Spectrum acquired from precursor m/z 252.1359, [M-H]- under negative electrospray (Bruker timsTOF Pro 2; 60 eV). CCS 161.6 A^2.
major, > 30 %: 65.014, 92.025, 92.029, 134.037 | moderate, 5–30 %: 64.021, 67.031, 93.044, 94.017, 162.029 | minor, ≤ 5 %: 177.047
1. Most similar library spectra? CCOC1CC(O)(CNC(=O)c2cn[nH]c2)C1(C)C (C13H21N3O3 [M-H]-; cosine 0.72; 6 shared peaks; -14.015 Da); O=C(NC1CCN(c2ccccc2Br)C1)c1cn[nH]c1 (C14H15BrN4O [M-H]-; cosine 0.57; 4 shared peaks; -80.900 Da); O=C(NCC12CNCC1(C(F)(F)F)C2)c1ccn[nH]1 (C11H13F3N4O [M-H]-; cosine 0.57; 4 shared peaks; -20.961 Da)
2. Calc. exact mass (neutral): 253.1426
3. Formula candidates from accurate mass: C12H19N3O3 (+2.1 ppm), C10H21F2N3S (+3.0 ppm), C12H22ClF2N (+9.1 ppm); 9 CHNOPSFCl formulas within 10 ppm
4. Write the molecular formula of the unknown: C12H19N3O3
5. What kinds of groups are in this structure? ester; amide; pyrazole
6. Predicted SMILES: CCOC(=O)C(C)(NC(=O)c1cc[nH]n1)C(C)C
